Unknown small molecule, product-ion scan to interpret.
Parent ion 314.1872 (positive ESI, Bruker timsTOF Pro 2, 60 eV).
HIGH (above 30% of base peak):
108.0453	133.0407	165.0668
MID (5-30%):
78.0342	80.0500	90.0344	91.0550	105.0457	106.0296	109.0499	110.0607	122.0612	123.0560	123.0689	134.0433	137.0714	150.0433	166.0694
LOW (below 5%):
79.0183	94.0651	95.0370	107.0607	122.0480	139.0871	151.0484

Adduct [M+H]+ -> M = 314.1872 - 1.0073 = 313.1799 Da
Taking C18H23N3O2 from the 26 candidates at 10 ppm (+2.9 ppm error, RDBE 9).
Which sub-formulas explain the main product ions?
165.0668 C8H9N2O2+, loss of C10H15N
133.0407 C7H5N2O+, loss of C11H19NO
123.0689 C7H9NO+, loss of C11H15N2O
108.0453 C6H6NO+, loss of C12H18N2O
105.0457 C6H5N2+, loss of C12H19NO2
91.0550 C7H7+, loss of C11H17N3O2; benzyl/tropylium
78.0342 C5H4N+, loss of C13H20N2O2
Cleavage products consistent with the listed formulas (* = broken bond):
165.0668 *C(=O)NCc1ccc(OC)nc1
133.0407 *C(=O)NCc1ccc(*)nc1
123.0689 *Cc1ccc(OC)nc1
108.0453 *c1ccc(OC)nc1
Candidate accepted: COc1ccc(CNC(=O)NC(c2ccccc2)C(C)C)cn1, C18H23N3O2.
